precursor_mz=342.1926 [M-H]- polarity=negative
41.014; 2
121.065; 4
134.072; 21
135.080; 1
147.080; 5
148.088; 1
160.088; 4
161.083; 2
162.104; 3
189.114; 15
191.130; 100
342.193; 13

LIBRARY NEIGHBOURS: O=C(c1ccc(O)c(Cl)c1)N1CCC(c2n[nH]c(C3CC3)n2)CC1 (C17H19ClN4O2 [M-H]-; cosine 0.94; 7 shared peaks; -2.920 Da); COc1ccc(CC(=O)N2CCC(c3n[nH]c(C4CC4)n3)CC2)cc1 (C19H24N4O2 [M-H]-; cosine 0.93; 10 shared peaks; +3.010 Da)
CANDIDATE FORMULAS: C15H29ClF3N3 (-1.0 ppm), C18H25N5O2 (-2.8 ppm), C9H27FN9O2P (-3.1 ppm), C11H30N5O5P (+4.1 ppm); 15 CHNOPSFCl formulas within 5 ppm
FORMULA: C18H25N5O2
FRAGMENTS: 191.130 C10H15N4-, 189.114 C10H13N4-, 160.088 C9H10N3-, 147.080 C8H9N3-, 134.072 C7H8N3-
NAME: 1-[4-(5-CYCLOPROPYL-4H-1,2,4-TRIAZOL-3-YL)PIPERIDIN-1-YL]-3-(3,5-DIMETHYL-1,2-OXAZOL-4-YL)PROPAN-1-ONE
SMILES: Cc1noc(C)c1CCC(=O)N1CCC(c2nc(C3CC3)n[nH]2)CC1
INSTRUMENT: Orbitrap ID-X, MSn scans merged into one pseudo-MS2
COLLISION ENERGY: NCE 20/40/45/60 merged
